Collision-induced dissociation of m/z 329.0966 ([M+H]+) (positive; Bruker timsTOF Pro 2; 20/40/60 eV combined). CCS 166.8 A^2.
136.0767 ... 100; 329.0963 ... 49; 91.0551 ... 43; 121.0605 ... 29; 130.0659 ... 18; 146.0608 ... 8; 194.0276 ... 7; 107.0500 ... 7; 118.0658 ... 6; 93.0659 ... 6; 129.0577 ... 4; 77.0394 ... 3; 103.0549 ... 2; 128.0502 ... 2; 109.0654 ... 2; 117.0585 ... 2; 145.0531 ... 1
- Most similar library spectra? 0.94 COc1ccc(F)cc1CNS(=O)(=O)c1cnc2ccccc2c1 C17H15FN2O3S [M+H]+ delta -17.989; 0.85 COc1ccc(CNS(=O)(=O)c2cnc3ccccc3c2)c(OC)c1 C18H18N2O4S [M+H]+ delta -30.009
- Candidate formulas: C17H16N2O3S (+3.5 ppm), C14H20ClF3OS (+5.4 ppm), C14H14F2N2O5 (+6.8 ppm), C9H15ClF2N6O3 (+9.5 ppm); 78 CHNOPSFCl formulas within 10 ppm
- Give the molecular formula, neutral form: C17H16N2O3S
- Calculated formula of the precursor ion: C17H17N2O3S+
- Product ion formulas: 194.0276 C9H8NO2S+, 136.0767 C8H10NO+, 130.0659 C9H8N+, 107.0500 C7H7O+, 91.0551 C7H7+
- What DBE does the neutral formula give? 11
- What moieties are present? methoxy, sulfonamide, benzene ring, pyridine
- Canonical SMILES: COc1ccccc1CNS(=O)(=O)c1cnc2ccccc2c1
